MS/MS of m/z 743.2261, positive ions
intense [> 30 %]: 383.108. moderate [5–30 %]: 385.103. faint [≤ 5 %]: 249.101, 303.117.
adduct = [2M+Na]+
formula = C15H24N2O4S2
precursor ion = C30H48N4NaO8S4+
instrument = Bruker timsTOF Pro 2
collision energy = 60 eV
ccs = 264.8
